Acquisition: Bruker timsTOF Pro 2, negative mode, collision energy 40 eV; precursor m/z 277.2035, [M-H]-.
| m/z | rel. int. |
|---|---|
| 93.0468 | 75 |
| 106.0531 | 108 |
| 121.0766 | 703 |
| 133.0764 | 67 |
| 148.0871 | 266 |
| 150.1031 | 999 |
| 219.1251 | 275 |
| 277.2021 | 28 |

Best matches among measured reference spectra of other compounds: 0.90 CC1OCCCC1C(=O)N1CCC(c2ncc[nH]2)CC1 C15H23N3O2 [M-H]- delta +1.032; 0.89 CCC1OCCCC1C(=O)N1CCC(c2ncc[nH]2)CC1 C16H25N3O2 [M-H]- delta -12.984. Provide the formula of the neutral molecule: C15H26N4O. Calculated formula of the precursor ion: C15H25N4O-. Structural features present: amide, tertiary amine, piperidine, imidazole. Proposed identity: (2S)-2-(dimethylamino)-1-[4-(1H-imidazol-4-yl)piperidin-1-yl]-3-methylbutan-1-one. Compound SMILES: CC(C)C(C(=O)N1CCC(c2c[nH]cn2)CC1)N(C)C.
